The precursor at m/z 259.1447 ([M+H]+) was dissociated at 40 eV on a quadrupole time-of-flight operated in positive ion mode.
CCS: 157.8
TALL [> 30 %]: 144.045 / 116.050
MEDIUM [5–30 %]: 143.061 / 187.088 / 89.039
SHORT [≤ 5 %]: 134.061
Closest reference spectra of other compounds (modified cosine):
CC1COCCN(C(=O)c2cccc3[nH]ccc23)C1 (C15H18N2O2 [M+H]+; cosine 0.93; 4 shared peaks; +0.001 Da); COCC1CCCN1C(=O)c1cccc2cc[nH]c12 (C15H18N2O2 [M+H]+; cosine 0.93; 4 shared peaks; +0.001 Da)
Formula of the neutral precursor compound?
C15H18N2O2
Which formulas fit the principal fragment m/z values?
187.088 C11H11N2O+; 144.045 C9H6NO+; 143.061 C9H7N2+; 116.050 C8H6N+
Which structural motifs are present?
amide; benzene ring; indole; morpholine
Canonical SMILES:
CC1(C)COCCN1C(=O)c1cccc2[nH]ccc12
